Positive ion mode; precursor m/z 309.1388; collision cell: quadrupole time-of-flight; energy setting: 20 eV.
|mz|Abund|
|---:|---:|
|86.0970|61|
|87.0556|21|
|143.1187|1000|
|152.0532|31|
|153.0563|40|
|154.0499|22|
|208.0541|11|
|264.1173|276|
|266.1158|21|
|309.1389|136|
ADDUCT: [M+H]+
NEUTRAL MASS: 308.1307
CANDIDATE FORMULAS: C14H20N4O2S (+2.7 ppm), C9H21ClN8S (+5.5 ppm), C7H20F3N6O2P (-7.2 ppm), C14H17FN4O3 (+9.9 ppm); 35 CHNOPSFCl formulas within 10 ppm
FORMULA: C14H20N4O2S
FRAGMENTS: 264.1173 C13H18N3OS+; 143.1187 C7H15N2O+; 86.0970 C5H12N+
RDBE: 7
SMILES: CC(C)CN(CCC(=O)Nc1sccc1C#N)CC(N)=O
